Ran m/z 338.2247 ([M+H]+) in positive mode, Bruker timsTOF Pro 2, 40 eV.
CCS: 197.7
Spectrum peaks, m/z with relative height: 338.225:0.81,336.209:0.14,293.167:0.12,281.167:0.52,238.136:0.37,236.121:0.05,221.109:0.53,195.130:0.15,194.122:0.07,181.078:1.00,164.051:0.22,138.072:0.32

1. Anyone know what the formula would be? C18H28FN3O2
2. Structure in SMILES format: CC(C)C(C)(CO)NC(=O)c1ccc(N2CCN(C)CC2)c(F)c1
3. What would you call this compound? 3-fluoro-N-(1-hydroxy-2,3-dimethylbutan-2-yl)-4-(4-methylpiperazin-1-yl)benzamide
